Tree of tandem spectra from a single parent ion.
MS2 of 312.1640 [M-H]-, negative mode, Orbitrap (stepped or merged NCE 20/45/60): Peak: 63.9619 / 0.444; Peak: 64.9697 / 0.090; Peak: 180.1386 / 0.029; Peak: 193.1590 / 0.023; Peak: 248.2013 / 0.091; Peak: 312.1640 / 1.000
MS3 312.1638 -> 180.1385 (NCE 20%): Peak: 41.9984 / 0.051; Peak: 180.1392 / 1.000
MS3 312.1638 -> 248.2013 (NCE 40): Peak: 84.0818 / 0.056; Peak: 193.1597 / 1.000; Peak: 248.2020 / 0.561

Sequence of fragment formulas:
C16H26NO3S- -(C5H8O2S)-> C11H18NO-
C16H26NO3S- -(O2S)-> C16H26NO-
formula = C16H27NO3S
smiles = C1C(C(=O)NC2CCS(=O)(=O)CC2)CCC2CCCCC12
